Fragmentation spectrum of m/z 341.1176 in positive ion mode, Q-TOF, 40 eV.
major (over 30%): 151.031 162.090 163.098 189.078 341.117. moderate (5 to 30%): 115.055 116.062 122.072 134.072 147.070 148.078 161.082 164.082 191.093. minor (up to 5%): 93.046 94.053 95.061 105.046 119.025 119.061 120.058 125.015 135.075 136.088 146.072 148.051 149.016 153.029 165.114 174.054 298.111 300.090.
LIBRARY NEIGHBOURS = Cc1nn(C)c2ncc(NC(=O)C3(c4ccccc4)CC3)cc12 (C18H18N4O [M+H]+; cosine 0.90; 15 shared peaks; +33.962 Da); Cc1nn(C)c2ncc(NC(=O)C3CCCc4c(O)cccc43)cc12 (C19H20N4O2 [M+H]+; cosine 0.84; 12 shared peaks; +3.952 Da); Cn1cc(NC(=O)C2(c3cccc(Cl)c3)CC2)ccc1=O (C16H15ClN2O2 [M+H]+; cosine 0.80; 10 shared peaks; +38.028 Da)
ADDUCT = [M+H]+
FORMULA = C18H17ClN4O
FRAGMENTS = 189.078 C9H9N4O+; 163.098 C8H11N4+; 162.090 C10H12NO+; 151.031 C9H8Cl+; 116.062 C9H8+
DIAGNOSTIC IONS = 125.015 = chlorobenzyl
SMILES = c1ccc2c(c1Cl)CCC2C(=O)Nc1cnc2c(c1)c(C)nn2C
